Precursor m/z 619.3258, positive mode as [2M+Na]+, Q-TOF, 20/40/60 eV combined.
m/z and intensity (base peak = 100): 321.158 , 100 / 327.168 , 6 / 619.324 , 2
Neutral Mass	298.1681
Formula	C18H22N2O2
